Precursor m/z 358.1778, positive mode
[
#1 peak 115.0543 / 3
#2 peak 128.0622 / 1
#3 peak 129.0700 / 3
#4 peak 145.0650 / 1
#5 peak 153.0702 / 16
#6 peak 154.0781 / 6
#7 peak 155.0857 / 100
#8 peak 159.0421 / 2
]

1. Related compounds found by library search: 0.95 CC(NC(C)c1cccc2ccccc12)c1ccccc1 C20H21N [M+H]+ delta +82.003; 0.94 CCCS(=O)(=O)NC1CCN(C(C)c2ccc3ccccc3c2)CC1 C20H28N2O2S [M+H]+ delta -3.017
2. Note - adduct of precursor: [M+H]+
3. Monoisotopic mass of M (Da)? 357.1704
4. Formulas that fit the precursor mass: C22H22F3N (+0.2 ppm), C20H19N7 (+0.9 ppm), C10H28N7O3PS (-1.9 ppm); 28 CHNOPSFCl formulas within 5 ppm
5. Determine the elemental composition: C22H22F3N
6. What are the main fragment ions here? 155.0857 C12H11+, 154.0781 C12H10+, 153.0702 C12H9+, 129.0700 C10H9+, 115.0543 C9H7+
7. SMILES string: CC(NCCCc1cccc(C(F)(F)F)c1)c1cccc2ccccc12
8. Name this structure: Cinacalcet
9. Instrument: Orbitrap ID-X
10. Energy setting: NCE 60%
